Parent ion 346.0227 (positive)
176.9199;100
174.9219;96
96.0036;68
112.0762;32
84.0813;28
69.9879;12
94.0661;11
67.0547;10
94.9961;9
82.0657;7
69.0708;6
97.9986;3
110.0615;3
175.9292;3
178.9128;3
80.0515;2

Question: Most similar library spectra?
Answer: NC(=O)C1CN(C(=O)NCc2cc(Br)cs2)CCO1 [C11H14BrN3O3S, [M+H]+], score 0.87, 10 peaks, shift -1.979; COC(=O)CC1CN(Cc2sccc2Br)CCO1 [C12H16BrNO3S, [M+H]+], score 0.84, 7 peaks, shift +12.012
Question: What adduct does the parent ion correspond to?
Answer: [M+H]+
Question: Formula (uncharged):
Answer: C12H16BrN3O2S
Question: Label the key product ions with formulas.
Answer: 174.9219 C5H4BrS+, 112.0762 C6H10NO+, 96.0036 C5H4S+, 94.9961 C5H3S+, 94.0661 C6H8N+, 84.0813 C5H10N+, 82.0657 C5H8N+, 67.0547 C5H7+
Question: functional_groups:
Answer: amide, urea, piperidine, thiophene, aryl bromide
Question: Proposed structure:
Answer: NC(=O)C1CCN(C(=O)NCc2cc(Br)cs2)CC1
Question: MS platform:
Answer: Bruker timsTOF Pro 2
Question: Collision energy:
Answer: 60 eV
Question: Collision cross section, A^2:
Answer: 167.4
